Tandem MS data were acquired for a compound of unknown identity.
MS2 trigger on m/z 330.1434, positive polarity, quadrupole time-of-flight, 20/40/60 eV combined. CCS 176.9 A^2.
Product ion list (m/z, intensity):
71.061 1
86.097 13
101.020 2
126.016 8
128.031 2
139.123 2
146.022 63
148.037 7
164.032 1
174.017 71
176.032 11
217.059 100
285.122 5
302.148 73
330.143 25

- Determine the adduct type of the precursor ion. [M+H]+
- Molecular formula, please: C15H18F3N3O2
- Compound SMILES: CC(C)CC1C(=O)NCCN1C(=O)c1cncc(C(F)(F)F)c1
